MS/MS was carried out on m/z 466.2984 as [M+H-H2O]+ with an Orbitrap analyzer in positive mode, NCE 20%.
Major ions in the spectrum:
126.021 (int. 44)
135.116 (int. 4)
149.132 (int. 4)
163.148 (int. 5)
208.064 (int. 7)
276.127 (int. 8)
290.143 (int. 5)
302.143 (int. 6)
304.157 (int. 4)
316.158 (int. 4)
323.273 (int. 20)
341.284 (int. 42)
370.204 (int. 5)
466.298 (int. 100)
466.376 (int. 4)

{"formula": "C26H45NO5S", "smiles": "CC(CCC(=O)NCCS(=O)(=O)O)C1CCC2C3CCC4CC(O)CCC4(C)C3CCC12C", "name": "Taurolithocholic acid", "main_family": "Hominidae"}
